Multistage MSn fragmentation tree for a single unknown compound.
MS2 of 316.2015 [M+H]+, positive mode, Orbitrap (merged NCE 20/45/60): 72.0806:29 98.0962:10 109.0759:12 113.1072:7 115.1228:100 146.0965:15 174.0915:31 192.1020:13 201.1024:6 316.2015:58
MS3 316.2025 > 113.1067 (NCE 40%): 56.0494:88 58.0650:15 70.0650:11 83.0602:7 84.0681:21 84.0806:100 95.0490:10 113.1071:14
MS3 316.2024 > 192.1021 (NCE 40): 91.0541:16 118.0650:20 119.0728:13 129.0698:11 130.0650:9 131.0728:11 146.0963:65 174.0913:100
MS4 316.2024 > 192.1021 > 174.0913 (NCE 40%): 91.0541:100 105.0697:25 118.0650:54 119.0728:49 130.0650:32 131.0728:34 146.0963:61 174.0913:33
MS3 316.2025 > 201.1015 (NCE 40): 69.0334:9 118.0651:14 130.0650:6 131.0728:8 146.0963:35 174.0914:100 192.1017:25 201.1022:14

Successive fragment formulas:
C18H26N3O2+ -(C12H13NO2)-> C6H13N2+
C18H26N3O2+ -(C6H13NO)-> C12H13N2O+
- State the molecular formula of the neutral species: C18H25N3O2
- SMILES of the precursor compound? CCN1CCN(C(=O)Cc2cccc(N3CCCC3=O)c2)CC1
